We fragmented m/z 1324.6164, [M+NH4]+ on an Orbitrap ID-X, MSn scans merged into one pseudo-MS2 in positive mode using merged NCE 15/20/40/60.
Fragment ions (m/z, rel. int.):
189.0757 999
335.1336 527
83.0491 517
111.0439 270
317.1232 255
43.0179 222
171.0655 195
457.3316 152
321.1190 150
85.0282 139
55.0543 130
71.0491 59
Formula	C61H94O30
Fragments	335.1336 C14H23O9+; 189.0757 C8H13O5+; 83.0491 C5H7O+
Class	Lipids and lipid-like molecules > Prenol lipids > Terpene glycosides
Smiles	CC(=O)OC1C(C)OC(OC(=O)C23CCC(C)(C)CC2C2=CCC4C5(C)CC(O)C(OC6OC(C(=O)O)C(O)C(O)C6O)C(C)(C(=O)O)C5CCC4(C)C2(C)CC3)C(OC2OC(C)C(O)C(OC3OC(CO)C(O)C(O)C3O)C2O)C1OC1OCC(O)(CO)C1O
Name	Herniariasaponin 7
